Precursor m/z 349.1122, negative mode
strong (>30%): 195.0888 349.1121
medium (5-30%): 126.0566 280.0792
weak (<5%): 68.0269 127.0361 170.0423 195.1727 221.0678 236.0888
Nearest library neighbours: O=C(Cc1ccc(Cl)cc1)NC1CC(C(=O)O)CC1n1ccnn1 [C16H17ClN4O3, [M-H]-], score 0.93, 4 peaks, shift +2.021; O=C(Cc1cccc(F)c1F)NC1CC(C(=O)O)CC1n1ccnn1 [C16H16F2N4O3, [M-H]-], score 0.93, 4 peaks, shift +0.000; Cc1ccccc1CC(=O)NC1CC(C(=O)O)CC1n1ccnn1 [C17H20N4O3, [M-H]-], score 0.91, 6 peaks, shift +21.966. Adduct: [M-H]-. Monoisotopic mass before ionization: 350.1190. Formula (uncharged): C16H16F2N4O3. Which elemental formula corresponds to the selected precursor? C16H15F2N4O3-. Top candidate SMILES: n1nccn1C1CC(C(=O)O)CC1NC(=O)Cc1cc(F)ccc1F. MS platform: Bruker timsTOF Pro 2. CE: 20 eV. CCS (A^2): 176.1.
